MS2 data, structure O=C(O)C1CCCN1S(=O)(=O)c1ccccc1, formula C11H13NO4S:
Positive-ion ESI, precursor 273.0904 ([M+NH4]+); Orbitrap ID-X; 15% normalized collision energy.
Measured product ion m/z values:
Mass: 256.0630, 210.0579
int: 0.41, 1.00
